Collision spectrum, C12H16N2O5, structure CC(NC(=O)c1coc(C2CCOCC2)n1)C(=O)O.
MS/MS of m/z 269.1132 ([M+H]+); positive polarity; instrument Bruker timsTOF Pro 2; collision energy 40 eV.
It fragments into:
180.0662:1000; 150.0553:419; 152.0710:351; 94.0657:247; 122.0609:244; 106.0657:215; 124.0760:190; 134.0609:183
